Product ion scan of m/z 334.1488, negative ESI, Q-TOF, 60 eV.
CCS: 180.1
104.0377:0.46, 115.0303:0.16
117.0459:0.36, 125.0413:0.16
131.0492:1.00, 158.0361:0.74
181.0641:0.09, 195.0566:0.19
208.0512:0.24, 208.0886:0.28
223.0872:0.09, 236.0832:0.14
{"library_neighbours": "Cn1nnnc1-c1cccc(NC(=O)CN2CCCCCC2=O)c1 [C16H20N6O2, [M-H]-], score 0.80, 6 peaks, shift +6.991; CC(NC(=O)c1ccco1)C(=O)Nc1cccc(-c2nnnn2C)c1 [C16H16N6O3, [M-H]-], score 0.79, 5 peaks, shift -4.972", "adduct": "[M-H]-", "neutral_mass": "335.1558", "candidate_formulas": "C16H19F2N5O (+0.9 ppm), C12H24F3NO6 (+1.5 ppm), C10H21F4N5O3 (-5.9 ppm), C10H22ClN9O2 (-7.2 ppm); 38 CHNOPSFCl formulas within 10 ppm", "formula": "C16H19F2N5O", "fragments": "131.0492 C9H7O-; 125.0413 C7H6FO-", "smiles": "CCn1nnnc1-c1cccc(NC(=O)CC2CCCC2(F)F)c1", "name": "2-(2,2-difluorocyclopentyl)-N-[3-(1-ethyl-1H-1,2,3,4-tetrazol-5-yl)phenyl]acetamide"}
